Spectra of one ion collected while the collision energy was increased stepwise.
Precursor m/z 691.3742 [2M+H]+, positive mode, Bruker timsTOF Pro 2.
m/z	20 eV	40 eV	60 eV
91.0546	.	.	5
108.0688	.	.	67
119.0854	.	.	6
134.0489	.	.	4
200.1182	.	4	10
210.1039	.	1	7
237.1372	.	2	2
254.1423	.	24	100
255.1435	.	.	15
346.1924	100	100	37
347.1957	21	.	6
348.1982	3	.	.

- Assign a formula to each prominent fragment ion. 346.1924 C22H24N3O+; 200.1182 C12H14N3+; 108.0688 C6H8N2+
- What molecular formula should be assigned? C22H23N3O
- Structure, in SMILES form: CCC(C(=O)Nc1ccc(NCc2ccccn2)cc1)c1ccccc1
